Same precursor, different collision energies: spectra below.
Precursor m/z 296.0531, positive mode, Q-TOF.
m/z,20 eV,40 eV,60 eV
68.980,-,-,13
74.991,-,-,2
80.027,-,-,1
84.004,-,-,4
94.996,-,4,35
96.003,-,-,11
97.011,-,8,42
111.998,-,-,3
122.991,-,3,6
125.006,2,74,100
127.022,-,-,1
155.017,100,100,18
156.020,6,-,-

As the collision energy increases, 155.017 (C7H7O2S+) gives way to 125.006 (C6H5OS+) as the dominant ion.
ADDUCT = [M+H]+
FRAGMENTS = 155.017 C7H7O2S+, 125.006 C6H5OS+, 97.011 C5H5S+, 96.003 C5H4S+, 94.996 C5H3S+
FORMULA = C12H13N3O2S2
SMILES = c1(C2CC2)nnc(SCc2cc(C(=O)OC)cs2)[nH]1
